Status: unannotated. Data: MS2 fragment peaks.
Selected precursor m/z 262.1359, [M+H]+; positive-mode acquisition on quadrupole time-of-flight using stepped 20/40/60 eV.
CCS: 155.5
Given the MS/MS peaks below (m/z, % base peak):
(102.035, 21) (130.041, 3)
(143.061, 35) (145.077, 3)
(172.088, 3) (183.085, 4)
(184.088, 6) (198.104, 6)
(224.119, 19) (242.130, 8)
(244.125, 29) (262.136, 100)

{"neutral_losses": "H2O (water) to 244.125; FH (hydrogen fluoride) to 242.130", "formula": "C14H16FN3O", "rdbe": "8", "smiles": "Cc1nc2ccccc2nc1N1CC(F)CC1CO"}
